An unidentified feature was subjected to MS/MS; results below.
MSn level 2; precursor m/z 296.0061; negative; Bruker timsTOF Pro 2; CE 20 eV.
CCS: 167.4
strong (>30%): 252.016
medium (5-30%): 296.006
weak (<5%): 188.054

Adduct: [M-H]-
Formula: C12H11NO4S2
Groups: carboxylic acid; aniline nitrogen; sulfonamide; benzene ring; thiophene
Smiles: Cc1cccc(NS(=O)(=O)c2ccsc2)c1C(=O)O
